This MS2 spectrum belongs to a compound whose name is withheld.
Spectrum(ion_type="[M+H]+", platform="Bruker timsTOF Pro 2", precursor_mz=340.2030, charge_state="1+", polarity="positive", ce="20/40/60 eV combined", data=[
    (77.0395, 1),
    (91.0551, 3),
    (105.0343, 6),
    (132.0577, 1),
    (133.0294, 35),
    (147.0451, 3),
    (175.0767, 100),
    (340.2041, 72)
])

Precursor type [M+H]+; M(neutral) = 340.2030 - 1.0073 = 339.1957 Da.
Taking C20H25N3O2 from the 27 candidates at 10 ppm (+3.1 ppm error, RDBE 10).
Annotated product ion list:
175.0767 C11H11O2+, loss of C9H15N3
133.0294 C8H5O2+, loss of C12H21N3
105.0343 C7H5O+, loss of C13H21N3O; benzoyl
Annotated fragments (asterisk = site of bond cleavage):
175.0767 *C(=O)c1cccc2c1OCC2(C)C
Pretty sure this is 1-(3,3-dimethyl-2,3-dihydro-1-benzofuran-7-carbonyl)-4-[(1H-imidazol-2-yl)methyl]piperidine, C20H25N3O2, SMILES CC1(C)COc2c(C(=O)N3CCC(Cc4ncc[nH]4)CC3)cccc21.
